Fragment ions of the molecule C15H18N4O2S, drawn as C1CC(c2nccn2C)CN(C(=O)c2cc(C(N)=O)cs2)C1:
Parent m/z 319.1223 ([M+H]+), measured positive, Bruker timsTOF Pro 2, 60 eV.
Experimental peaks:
ABUNDANT (above 30% of base peak): 110.990 [C5H3OS+], 135.986 [C6H2NOS+], 153.996 [C6H4NO2S+]
LESS ABUNDANT (5-30%): 70.029 [C3H4NO+], 82.995 [C4H3S+], 86.990, 95.013, 95.060 [C5H7N2+], 98.006 [C4H4NS+], 109.076 [C6H9N2+], 120.008, 121.076 [C7H9N2+], 126.001 [C5H4NOS+], 133.076 [C8H9N2+], 135.092 [C8H11N2+], 192.114 [C10H14N3O+]
Ion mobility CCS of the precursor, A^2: 175.8
